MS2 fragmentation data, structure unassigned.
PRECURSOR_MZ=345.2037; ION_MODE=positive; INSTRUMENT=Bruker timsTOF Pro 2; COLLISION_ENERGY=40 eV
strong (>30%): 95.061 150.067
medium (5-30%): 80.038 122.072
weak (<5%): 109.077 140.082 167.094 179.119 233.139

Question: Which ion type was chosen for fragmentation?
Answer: [M+H]+
Question: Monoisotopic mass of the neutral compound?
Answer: 344.1961
Question: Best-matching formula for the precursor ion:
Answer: C17H25N6O2+
Question: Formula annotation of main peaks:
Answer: 179.119 C10H15N2O+; 150.067 C7H8N3O+; 140.082 C6H10N3O+; 122.072 C6H8N3+; 109.077 C6H9N2+; 95.061 C5H7N2+; 80.038 C4H4N2+
Question: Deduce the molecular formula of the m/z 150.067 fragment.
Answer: C7H8N3O+
Question: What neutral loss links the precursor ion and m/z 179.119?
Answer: C7H10N4O
Question: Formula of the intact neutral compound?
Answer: C17H24N6O2
Question: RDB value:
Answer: 9
Question: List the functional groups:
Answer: amide; aniline nitrogen
Question: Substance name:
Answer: 5-(dimethylamino)-N-{1-[5-(propan-2-yl)-1,2,4-oxadiazol-3-yl]cyclopentyl}pyrazine-2-carboxamide
Question: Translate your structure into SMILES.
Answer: CC(C)c1nc(C2(NC(=O)c3cnc(N(C)C)cn3)CCCC2)no1
